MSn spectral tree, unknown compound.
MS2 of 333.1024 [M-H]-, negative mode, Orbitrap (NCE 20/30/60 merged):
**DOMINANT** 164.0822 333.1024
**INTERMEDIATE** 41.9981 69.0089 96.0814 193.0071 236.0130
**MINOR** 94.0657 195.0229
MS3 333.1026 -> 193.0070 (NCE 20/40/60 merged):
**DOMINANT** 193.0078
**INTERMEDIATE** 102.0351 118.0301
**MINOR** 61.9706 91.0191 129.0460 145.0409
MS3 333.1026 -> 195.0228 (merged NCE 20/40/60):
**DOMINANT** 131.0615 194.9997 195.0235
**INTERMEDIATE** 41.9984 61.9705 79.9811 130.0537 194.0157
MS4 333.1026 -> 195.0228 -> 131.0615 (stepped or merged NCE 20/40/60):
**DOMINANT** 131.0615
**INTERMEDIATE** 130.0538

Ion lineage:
C15H17N4O3S- -(C7H12N2O)-> C8H5N2O2S-
C15H17N4O3S- -(C7H10N2O)-> C8H7N2O2S- -(O2S)-> C8H7N2-
Q: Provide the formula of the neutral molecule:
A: C15H18N4O3S
Q: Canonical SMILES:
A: C(C)C(C#N)(CC)c1nc(Cc2cccc(S(N)(=O)=O)c2)no1
